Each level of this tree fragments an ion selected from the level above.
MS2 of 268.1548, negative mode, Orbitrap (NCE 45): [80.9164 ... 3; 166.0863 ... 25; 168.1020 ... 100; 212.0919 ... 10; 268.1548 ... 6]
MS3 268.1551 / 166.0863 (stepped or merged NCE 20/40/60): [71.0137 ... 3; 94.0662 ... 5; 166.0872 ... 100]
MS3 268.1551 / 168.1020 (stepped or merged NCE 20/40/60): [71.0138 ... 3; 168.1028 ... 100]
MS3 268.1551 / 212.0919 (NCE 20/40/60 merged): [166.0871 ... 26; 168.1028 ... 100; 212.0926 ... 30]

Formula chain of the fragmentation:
C14H22NO4-, minus C5H10O2 gives C9H12NO2-
C14H22NO4-, minus C5H8O2 gives C9H14NO2-
C14H22NO4-, minus C4H8 gives C10H14NO4-
Ion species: [M-H]-
Neutral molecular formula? C14H23NO4
Structure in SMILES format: CC(C)(C)OC(=O)N1CCC2(CC1)CC(C(=O)O)C2
